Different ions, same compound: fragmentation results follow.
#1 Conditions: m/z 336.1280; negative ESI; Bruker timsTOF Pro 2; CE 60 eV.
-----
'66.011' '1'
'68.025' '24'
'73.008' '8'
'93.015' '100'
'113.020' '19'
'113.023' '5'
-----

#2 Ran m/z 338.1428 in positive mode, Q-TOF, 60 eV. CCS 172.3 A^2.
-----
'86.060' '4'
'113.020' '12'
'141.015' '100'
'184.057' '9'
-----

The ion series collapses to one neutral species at 337.1353 from 336.1280 as [M-H]-; 337.1355 from 338.1428 as [M+H]+.
1. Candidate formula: C15H17F2N5O2
2. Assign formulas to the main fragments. from the [M+H]+ precursor, 184.057 C9H8F2NO+, 141.015 C7H3F2O+, 113.020 C6H3F2+, 86.060 C4H8NO+
3. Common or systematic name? N-{2-[(2,4-difluorophenyl)formamido]ethyl}-4-(1H-1,2,4-triazol-1-yl)butanamide
4. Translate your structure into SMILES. C(CC(=O)NCCNC(=O)c1ccc(F)cc1F)Cn1cncn1
